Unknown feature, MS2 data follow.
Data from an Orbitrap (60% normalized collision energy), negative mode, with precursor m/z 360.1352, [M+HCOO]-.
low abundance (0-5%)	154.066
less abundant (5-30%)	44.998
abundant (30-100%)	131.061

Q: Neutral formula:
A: C20H17N3O
Q: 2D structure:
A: O=C(CCc1ccc2ccccc2n1)Nc1cccc2cc[nH]c12
